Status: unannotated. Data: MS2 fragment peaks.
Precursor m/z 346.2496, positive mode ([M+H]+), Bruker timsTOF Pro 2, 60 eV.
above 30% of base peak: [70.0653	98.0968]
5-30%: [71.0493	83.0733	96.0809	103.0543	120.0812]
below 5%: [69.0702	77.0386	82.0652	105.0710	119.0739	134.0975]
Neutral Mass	345.2416
Formula	C20H31N3O2
Rdbe	7
Groups	amide, tertiary amine, benzene ring, piperidine
Smiles	CN1CCC(N(C)CC(NC(=O)C2CCCO2)c2ccccc2)CC1
Name	N-{2-[methyl(1-methylpiperidin-4-yl)amino]-1-phenylethyl}oxolane-2-carboxamide
